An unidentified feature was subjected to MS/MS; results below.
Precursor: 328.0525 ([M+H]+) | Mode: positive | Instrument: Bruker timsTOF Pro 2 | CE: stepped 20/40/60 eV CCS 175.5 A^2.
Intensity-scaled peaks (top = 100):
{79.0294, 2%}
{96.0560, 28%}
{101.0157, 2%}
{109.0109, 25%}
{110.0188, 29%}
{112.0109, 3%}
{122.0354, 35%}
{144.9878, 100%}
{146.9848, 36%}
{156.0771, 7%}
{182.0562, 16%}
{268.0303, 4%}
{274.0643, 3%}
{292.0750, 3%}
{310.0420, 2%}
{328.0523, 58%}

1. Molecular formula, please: C13H14ClN3O3S
2. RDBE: 8
3. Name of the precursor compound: methyl 2-{3-[2-(5-chlorothiophen-2-yl)propanamido]-1H-pyrazol-1-yl}acetate
4. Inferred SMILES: COC(=O)Cn1ccc(NC(=O)C(C)c2ccc(Cl)s2)n1
